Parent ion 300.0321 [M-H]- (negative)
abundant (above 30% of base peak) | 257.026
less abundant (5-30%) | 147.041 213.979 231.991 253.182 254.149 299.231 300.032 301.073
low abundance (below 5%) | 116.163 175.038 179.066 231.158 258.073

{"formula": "C12H13Cl2N3O2", "neutral_losses": "CHNO (isocyanic acid) to 257.026", "smiles": "Cc1c(Cl)cc(NCC(=O)N2CCNC2=O)cc1Cl", "instrument": "Bruker timsTOF Pro 2", "collision_energy": "20 eV", "ccs": "176.3"}
